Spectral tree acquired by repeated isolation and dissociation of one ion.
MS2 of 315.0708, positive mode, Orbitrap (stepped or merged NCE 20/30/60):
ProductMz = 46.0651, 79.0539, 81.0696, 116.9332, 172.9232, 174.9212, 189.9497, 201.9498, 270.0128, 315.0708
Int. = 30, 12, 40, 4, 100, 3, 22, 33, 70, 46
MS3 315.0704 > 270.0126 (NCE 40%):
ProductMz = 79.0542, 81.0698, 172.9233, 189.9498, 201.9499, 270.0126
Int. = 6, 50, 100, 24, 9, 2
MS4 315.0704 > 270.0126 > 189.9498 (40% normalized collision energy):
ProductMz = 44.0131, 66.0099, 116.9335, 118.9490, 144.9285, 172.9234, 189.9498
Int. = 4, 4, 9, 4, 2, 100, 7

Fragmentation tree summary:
C13H20BrN2O2+ -(C2H7N)-> C11H13BrNO2+ -(C6H8)-> C5H5BrNO2+
ADDUCT: [M+H]+
FORMULA: C13H19BrN2O2
SMILES: CN(C)C1(CNC(=O)c2ccc(Br)o2)CCCC1
